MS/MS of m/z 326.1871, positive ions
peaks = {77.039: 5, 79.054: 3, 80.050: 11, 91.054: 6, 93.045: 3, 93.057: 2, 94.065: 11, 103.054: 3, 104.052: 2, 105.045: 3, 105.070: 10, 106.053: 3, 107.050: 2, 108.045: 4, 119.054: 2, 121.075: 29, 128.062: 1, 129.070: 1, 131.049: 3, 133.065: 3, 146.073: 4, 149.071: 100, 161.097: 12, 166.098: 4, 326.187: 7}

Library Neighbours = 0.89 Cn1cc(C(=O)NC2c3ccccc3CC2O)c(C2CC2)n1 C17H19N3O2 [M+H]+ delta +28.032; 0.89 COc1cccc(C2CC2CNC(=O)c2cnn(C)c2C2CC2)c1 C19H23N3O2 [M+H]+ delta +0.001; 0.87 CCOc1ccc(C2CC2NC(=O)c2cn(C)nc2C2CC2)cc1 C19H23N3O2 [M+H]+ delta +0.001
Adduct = [M+H]+
Formula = C19H23N3O2
Smiles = COc1ccccc1C1(CNC(=O)c2cn(C)nc2C2CC2)CC1
Instrument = Bruker timsTOF Pro 2
Collision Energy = 20/40/60 eV combined
Ccs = 178.6
